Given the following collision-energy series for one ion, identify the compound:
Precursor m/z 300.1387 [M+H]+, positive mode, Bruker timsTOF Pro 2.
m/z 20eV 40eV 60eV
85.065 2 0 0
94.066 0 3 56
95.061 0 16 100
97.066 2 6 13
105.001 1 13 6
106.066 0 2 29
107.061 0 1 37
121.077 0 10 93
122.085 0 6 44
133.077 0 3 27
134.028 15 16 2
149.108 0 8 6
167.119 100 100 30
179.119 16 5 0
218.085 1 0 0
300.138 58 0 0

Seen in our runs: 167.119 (C9H15N2O+) tops the low-energy scan, 95.061 (C5H7N2+) tops the high-energy scan.
fragments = 179.119 C10H15N2O+; 167.119 C9H15N2O+; 134.028 C4H8NO2S+; 133.077 C8H9N2+; 122.085 C7H10N2+; 121.077 C7H9N2+; 107.061 C6H7N2+; 106.066 C7H8N+
formula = C13H21N3O3S
smiles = Cn1nccc1C1OCCCC1CNS(=O)(=O)C1CC1
